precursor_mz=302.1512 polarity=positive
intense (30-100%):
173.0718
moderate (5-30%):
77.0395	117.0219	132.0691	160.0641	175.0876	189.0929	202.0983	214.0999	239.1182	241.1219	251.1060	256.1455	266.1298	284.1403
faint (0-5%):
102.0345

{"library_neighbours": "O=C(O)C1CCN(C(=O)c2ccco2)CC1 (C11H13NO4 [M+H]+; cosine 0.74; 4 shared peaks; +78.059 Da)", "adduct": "[M+H]+", "formula": "C16H19N3O3", "precursor_ion": "C16H20N3O3+", "fragments": "284.1403 C16H18N3O2+; 266.1298 C16H16N3O+; 256.1455 C15H18N3O+; 251.1060 C15H13N3O+; 202.0983 C11H12N3O+; 175.0876 C10H11N2O+; 173.0718 C10H9N2O+; 160.0641 C9H8N2O+", "rdbe": "9", "groups": "carboxylic acid; methoxy; benzene ring; pyrrolidine", "smiles": "COc1ccc2nc(N3CC(C)C(C(=O)O)C3)c(C)nc2c1", "instrument": "Bruker timsTOF Pro 2", "collision_energy": "40 eV"}
